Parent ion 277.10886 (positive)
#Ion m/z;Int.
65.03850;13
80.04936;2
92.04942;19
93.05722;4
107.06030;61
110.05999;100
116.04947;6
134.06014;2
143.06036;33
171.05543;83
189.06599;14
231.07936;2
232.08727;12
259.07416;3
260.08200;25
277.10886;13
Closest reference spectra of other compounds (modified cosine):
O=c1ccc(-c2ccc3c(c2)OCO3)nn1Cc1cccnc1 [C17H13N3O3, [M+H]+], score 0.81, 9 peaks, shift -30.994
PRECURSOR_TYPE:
[M+H]+
Monoisotopic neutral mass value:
276.1011
Formula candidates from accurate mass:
C8H14ClFN8 (+0.7 ppm), C16H12N4O (+1.7 ppm), C10H19F3O3S (+3.2 ppm), C15H17ClN2O (-4.9 ppm); 14 CHNOPSFCl formulas within 5 ppm
Molecular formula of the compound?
C16H12N4O
Q: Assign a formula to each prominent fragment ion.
260.08200 C16H10N3O+; 93.05722 C6H7N+; 92.04942 C6H6N+
What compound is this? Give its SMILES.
O=c1c2[nH]c3ccccc3c2cnn1Cc1ccccn1
Instrument:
Orbitrap ID-X
Which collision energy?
NCE 45%
